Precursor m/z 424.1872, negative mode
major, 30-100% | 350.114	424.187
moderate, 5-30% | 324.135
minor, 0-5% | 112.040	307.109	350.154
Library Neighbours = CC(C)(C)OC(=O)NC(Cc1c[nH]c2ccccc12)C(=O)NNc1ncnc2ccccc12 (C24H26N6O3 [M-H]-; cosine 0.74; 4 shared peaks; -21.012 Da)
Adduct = [M-H]-
Candidate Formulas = C23H27N3O5 (-1.4 ppm), C15H29ClFN7O4 (-2.1 ppm), C16H33ClN5O4P (-3.3 ppm), C12H28F4N7O3P (+4.1 ppm), C16H24F5N7O (-4.2 ppm); 58 CHNOPSFCl formulas within 5 ppm
Formula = C23H27N3O5
Rdbe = 12
Smiles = CC(C)(C)OC(=O)NCCCC#Cc1cccc2c1CN(C1CCC(=O)NC1=O)C2=O
Instrument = Orbitrap ID-X
Collision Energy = NCE 20%
